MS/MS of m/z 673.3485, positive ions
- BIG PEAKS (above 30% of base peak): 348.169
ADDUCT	[2M+Na]+
FORMULA	C19H23N3O2
FRAGMENTS	348.169 C19H23N3NaO2+
RDBE	10
INSTRUMENT	Bruker timsTOF Pro 2
COLLISION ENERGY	20/40/60 eV combined
CCS	260.0
